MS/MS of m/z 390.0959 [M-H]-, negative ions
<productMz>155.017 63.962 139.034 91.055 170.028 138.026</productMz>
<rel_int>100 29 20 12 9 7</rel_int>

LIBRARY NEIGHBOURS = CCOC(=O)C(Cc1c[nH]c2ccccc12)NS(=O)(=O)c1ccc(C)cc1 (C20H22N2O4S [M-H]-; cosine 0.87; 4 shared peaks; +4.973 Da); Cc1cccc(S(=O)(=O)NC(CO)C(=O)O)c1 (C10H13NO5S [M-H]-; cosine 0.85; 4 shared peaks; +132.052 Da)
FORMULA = C18H21N3O3S2
FRAGMENTS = 170.028 C7H8NO2S-; 155.017 C7H7O2S-; 139.034 C6H7N2S-; 91.055 C7H7-; 63.962 O2S-
GROUPS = amide, sulfonamide, benzene ring, pyrrolidine, thiazole
SMILES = Cc1ccc(S(=O)(=O)N2CCCC2C(=O)Nc2nc3c(s2)CCC3)cc1
INSTRUMENT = Orbitrap ID-X
COLLISION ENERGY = NCE 60%
